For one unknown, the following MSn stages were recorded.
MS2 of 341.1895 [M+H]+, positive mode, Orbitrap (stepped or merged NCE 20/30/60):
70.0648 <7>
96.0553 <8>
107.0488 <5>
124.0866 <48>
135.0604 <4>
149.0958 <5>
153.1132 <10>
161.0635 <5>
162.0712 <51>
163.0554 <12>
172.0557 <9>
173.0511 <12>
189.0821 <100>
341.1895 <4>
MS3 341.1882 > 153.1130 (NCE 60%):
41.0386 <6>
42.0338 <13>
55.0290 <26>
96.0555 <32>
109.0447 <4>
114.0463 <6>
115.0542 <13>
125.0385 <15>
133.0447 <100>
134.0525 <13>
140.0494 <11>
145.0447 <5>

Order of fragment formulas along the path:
C18H22FN6+ -(C11H9FN2)-> C7H13N4+
Deduce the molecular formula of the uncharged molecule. C18H21FN6. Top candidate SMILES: CCn1nc(C)c(CN2CCc3[nH]cnc3C2c2ccc(F)cc2)n1.
